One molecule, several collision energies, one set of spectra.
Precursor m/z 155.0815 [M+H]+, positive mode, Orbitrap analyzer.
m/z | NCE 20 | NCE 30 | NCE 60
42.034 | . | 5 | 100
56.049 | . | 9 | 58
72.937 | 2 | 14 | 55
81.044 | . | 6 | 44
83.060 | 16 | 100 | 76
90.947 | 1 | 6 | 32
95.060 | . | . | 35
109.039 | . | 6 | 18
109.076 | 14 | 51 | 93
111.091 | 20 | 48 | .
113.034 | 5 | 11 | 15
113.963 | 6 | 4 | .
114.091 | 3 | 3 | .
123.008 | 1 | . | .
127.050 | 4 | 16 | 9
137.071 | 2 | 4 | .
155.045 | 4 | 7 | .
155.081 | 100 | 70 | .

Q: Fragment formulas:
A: 127.050 C5H7N2O2+; 113.034 C4H5N2O2+; 111.091 C6H11N2+; 109.076 C6H9N2+; 109.039 C5H5N2O+; 95.060 C5H7N2+; 83.060 C4H7N2+; 81.044 C4H5N2+
Q: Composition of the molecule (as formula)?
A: C7H10N2O2
Q: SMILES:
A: O=C(O)c1nccn1C(C)C
Q: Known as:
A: 1-isopropyl-1H-imidazole-2-carboxylic acid
